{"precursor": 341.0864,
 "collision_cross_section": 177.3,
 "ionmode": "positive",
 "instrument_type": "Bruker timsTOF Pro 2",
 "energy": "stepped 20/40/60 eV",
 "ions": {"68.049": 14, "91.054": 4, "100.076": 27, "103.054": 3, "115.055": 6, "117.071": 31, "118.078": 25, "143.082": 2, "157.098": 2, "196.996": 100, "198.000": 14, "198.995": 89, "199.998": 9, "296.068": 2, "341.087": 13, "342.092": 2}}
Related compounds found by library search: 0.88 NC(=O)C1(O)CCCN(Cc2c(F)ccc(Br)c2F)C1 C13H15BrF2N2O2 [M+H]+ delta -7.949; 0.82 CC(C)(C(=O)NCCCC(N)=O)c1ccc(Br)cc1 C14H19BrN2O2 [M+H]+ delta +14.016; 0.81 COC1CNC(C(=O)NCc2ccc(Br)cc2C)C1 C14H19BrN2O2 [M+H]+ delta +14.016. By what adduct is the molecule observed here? [M+H]+. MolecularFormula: C15H21BrN2O2. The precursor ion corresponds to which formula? C15H22BrN2O2+. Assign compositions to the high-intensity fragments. 196.996 C9H10Br+, 118.078 C9H10+, 117.071 C9H9+, 115.055 C9H7+, 103.054 C8H7+, 100.076 C5H10NO+, 91.054 C7H7+, 68.049 C4H6N+. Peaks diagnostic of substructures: 91.054 = benzyl/tropylium. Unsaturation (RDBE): 6. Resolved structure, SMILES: COC1CNC(C(=O)NCc2c(C)cc(Br)cc2C)C1. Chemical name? (2S,4S)-N-[(4-bromo-2,6-dimethylphenyl)methyl]-4-methoxypyrrolidine-2-carboxamide.
